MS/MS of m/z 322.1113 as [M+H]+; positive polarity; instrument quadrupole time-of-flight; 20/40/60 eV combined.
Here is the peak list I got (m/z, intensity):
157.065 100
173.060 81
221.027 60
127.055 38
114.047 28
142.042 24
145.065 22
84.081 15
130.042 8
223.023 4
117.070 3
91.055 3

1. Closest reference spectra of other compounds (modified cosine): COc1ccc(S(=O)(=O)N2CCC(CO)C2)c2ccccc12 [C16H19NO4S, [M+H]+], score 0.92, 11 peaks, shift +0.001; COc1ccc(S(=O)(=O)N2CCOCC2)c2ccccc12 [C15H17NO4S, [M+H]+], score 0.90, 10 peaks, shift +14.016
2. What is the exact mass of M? 321.1035
3. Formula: C16H19NO4S
4. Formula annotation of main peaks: 221.027 C11H9O3S+, 157.065 C11H9O+, 127.055 C10H7+
5. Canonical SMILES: COc1ccc(S(=O)(=O)NCC2CCCO2)c2ccccc12
